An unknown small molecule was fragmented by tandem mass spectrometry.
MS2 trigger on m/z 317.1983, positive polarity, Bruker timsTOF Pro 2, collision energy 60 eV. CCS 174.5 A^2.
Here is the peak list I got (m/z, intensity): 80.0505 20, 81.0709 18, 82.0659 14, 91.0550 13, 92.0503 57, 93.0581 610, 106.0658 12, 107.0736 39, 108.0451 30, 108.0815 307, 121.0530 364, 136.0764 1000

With [M+H]+ as the ion type, we get M = 317.1983 - 1.0073 = 316.1910.
19 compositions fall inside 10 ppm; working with C17H24N4O2 (+3.5 ppm; RDBE 8).
Product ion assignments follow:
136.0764 C8H10NO+, loss of C9H15N3O
108.0815 C7H10N+, loss of C10H15N3O2
108.0451 C6H6NO+, loss of C11H19N3O
107.0736 C7H9N+, loss of C10H16N3O2
93.0581 C6H7N+, loss of C11H18N3O2
92.0503 C6H6N+, loss of C11H19N3O2
Substructure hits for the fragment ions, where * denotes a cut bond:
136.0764 *C(=O)c1ccn(C)c1CC
108.0815 *c1ccn(C)c1CC
108.0451 *C(=O)c1ccn(C)c1*
107.0736 *c1ccn(C)c1CC
Everything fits 2-ethyl-1-methyl-N-[(1S,3R)-3-[(5-methyl-1,3,4-oxadiazol-2-yl)methyl]cyclopentyl]-1H-pyrrole-3-carboxamide, C17H24N4O2, SMILES CCc1c(C(=O)NC2CCC(Cc3nnc(C)o3)C2)ccn1C.
